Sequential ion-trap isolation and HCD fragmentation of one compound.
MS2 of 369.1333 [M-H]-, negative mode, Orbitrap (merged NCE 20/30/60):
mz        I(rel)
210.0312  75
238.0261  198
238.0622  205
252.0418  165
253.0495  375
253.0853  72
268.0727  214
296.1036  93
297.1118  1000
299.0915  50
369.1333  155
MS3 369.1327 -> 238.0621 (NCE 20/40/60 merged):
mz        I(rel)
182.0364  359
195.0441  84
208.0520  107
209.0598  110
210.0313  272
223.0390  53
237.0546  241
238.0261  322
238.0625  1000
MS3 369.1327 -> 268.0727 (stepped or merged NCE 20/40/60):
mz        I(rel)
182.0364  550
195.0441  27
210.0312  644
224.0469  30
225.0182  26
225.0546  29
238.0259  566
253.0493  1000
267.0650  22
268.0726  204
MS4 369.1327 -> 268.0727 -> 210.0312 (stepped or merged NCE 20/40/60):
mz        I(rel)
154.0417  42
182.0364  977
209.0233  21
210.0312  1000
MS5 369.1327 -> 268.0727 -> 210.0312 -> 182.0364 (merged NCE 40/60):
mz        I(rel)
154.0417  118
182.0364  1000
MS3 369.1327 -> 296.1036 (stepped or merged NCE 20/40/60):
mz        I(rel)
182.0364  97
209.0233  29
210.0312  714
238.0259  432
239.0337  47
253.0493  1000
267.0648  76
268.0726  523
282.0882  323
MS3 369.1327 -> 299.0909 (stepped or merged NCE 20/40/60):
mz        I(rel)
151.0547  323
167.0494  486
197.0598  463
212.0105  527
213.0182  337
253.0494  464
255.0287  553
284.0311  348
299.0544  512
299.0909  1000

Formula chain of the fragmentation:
C21H21O6- -(C5H9O2)-> C16H12O4- -(C3H6O)-> C13H6O3- -(CO)-> C12H6O2-
C21H21O6- -(C3H5O2)-> C18H16O4-
C21H21O6- -(C4H6O)-> C17H15O5-
Question: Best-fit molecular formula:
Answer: C21H22O6
Question: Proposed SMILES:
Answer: COc1ccc2cc(C(=O)O)c3cc(OCC)c(OC)cc3c2c1OCC
